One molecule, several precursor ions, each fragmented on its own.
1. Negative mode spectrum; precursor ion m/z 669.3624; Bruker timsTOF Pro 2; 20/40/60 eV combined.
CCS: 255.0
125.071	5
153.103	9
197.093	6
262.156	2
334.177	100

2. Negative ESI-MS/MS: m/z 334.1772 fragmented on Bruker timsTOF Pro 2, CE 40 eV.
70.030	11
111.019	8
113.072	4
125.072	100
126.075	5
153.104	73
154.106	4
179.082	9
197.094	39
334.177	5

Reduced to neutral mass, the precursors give 335.1848 from 669.3624 as [2M-H]-, 335.1845 from 334.1772 as [M-H]-.
Formula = C17H25N3O4
Fragments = from the [M-H]- precursor, 197.094 C9H13N2O3-; 179.082 C9H11N2O2-; 153.104 C8H13N2O-; 125.072 C6H9N2O-; 70.030 C3H4NO-
Smiles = CCc1noc(CC)c1CNC(=O)C1CCC(C(=O)O)N1C1CC1
